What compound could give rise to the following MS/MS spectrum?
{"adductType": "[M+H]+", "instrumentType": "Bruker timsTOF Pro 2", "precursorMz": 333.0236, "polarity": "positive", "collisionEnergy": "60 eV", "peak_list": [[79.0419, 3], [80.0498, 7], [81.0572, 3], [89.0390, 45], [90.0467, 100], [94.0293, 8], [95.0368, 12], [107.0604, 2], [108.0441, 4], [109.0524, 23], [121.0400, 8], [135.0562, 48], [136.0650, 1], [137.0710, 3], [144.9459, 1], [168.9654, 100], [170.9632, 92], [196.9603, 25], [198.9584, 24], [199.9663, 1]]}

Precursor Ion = C15H14BrN2O2+
Fragments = 196.9603 C8H6BrO+, 168.9654 C7H6Br+, 135.0562 C7H7N2O+, 90.0467 C7H6+, 89.0390 C7H5+
Formula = C15H13BrN2O2
Rdbe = 10
Groups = amide; benzene ring; pyridine; aryl bromide
Smiles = Cc1cc(Br)cc(C(=O)N2CCOc3ccncc32)c1
Name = 4-(3-bromo-5-methylbenzoyl)-2H,3H,4H-pyrido[4,3-b][1,4]oxazine
